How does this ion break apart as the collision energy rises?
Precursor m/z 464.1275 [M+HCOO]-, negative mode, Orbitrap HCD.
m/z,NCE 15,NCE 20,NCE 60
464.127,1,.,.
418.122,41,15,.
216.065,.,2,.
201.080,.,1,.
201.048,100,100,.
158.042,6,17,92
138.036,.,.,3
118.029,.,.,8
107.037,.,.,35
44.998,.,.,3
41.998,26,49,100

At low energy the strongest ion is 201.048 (C8H7F2N2O2-), but at high energy 41.998 (CNO-) outgrows it.
FORMULA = C20H19F2N3O5
SMILES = O=C(Nc1ccc(OC(F)F)cc1)NC1CC(=O)N(c2ccc3c(c2)OCCO3)C1
